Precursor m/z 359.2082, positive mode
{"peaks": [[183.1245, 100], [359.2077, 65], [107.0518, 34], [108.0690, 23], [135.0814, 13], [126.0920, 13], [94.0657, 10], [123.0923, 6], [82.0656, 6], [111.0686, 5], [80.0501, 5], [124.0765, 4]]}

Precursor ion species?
[M+H]+
Formulas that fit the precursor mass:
C19H26N4O3 (+1.2 ppm), C11H30N6O5S (+3.0 ppm), C12H23FN10O2 (+5.5 ppm); 44 CHNOPSFCl formulas within 10 ppm
Candidate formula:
C19H26N4O3
Give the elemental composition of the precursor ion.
C19H27N4O3+
Is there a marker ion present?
107.0518 = hydroxybenzyl
Identify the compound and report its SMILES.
CCOc1ccc(CCC(=O)N2CC(OC)C(c3cn(C)nn3)C2)cc1
MS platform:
Bruker timsTOF Pro 2
CE:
20/40/60 eV combined
CCS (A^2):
184.6
